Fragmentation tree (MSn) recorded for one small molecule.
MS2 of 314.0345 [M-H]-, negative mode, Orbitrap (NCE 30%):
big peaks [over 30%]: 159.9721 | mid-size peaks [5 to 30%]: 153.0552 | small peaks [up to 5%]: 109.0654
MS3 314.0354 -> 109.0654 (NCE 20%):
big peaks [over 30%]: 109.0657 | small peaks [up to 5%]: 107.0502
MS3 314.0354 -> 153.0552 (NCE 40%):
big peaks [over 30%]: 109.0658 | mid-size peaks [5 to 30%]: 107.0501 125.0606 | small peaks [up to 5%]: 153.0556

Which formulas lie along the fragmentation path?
C14H14Cl2NO3- -(C7H5Cl2NO2)-> C7H9O-
C14H14Cl2NO3- -(C6H5Cl2N)-> C8H9O3-
{"formula": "C14H15Cl2NO3", "name": "(1R,2S)-VU0155041", "smiles": "O=C(O)C1CCCCC1C(=O)Nc1cc(Cl)cc(Cl)c1"}
